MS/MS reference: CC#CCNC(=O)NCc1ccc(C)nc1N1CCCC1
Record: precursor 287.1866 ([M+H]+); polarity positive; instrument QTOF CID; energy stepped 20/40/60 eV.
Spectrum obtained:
77.040 8, 79.056 7, 106.066 26, 121.078 6, 145.077 3, 160.100 4, 161.108 7, 163.124 51, 173.108 3, 175.124 100, 218.130 6, 287.188 5
